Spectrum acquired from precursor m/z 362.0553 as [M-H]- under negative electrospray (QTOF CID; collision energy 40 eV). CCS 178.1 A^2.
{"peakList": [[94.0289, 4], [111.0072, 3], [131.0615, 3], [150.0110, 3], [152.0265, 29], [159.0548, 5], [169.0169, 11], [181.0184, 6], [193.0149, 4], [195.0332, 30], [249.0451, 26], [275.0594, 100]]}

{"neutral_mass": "363.0622", "formula": "C16H14ClN3O5", "precursor_ion": "C16H13ClN3O5-", "groups": "carboxylic acid; amide; urea; benzene ring; furan; aryl chloride", "smiles": "O=C(NCc1ccc(C(=O)O)o1)c1ccc(Cl)c(N2CCNC2=O)c1"}
